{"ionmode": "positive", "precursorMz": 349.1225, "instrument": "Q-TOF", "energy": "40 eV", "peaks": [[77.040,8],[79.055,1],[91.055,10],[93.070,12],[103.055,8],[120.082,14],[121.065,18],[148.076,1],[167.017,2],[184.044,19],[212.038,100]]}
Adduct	[M+H]+
Precursor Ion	C17H21N2O4S+
Fragments	212.038 C9H10NO3S+, 184.044 C8H10NO2S+, 121.065 C8H9O+, 120.082 C8H10N+, 93.070 C7H9+
Diagnostic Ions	77.040 = phenyl
Formula	C17H20N2O4S
Rdbe	9
Name	3-[2-(furan-2-yl)pyrrolidine-1-carbonyl]-4,5-dimethylbenzene-1-sulfonamide
Smiles	Cc1cc(S(N)(=O)=O)cc(C(=O)N2CCCC2c2ccco2)c1C
